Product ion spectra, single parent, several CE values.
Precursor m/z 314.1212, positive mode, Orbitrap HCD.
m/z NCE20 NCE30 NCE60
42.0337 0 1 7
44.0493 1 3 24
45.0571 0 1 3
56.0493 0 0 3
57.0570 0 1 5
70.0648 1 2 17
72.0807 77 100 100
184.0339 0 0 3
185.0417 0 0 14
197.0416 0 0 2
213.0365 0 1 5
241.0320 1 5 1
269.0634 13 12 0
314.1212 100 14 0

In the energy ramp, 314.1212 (C18H20NO2S+) starts as the base peak and 72.0807 (C4H10N+) ends as it.
1. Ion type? [M+H]+
2. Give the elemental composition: C18H19NO2S
3. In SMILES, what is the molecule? CN(C)CCOc1ccc2c(c1)Sc1ccccc1CC2=O
4. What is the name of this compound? 7-[2-(dimethylamino)ethoxy]dibenzo[b,f]thiepin-10(11H)-one
